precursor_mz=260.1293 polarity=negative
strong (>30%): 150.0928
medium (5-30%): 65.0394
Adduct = [M-H]-
Neutral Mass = 261.1365
Formula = C15H19NO3
Fragments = 150.0928 C9H12NO-; 65.0394 C5H5-
Smiles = O=C(NC1CC2(C(=O)O)CC12)C1C2C3CCC(C3)C12
Name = (1RS,3SR,4SR)-3-[(1R,2S,3R,4R,5S)-tricyclo[3.2.1.0,2,4]octane-3-amido]bicyclo[2.1.0]pentane-1-carboxylic acid
Instrument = Bruker timsTOF Pro 2
Collision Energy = 40 eV
Ccs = 176.1
